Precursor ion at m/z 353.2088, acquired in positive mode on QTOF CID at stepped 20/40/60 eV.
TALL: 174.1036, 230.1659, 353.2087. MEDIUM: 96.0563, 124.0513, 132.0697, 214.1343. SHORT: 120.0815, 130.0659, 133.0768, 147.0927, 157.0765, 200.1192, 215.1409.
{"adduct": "[M+H]+", "neutral_mass": "352.2012", "formula": "C19H24N6O", "groups": "amide, benzene ring, pyrazole", "smiles": "Cc1cccc(-n2nc(C(C)(C)C)cc2NC(=O)CCc2nnc[nH]2)c1"}
